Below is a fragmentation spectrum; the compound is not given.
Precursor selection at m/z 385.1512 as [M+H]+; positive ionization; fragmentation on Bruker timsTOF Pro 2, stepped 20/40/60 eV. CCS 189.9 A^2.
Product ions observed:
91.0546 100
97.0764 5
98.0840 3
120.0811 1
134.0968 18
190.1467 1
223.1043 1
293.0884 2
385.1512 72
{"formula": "C17H22F2N4O2S", "groups": "tertiary amine, sulfonamide, benzene ring, piperazine, pyrazole", "smiles": "CC1CN(Cc2ccccc2)CCN1S(=O)(=O)c1cnn(CC(F)F)c1"}
